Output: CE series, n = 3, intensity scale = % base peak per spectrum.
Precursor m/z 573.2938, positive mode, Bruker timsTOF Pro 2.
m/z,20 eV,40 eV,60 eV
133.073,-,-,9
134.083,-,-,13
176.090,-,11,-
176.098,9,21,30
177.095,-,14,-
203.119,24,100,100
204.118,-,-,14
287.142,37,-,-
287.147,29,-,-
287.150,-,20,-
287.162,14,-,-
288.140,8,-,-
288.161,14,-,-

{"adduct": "[2M+H]+", "fragments": "287.150 C15H19N4O2+, 203.119 C12H15N2O+", "formula": "C15H18N4O2", "name": "1-(5-{[1-(3-methyl-1,2,4-oxadiazol-5-yl)ethyl]amino}-2,3-dihydro-1H-indol-1-yl)ethan-1-one", "smiles": "CC(=O)N1CCc2cc(NC(C)c3nc(C)no3)ccc21"}
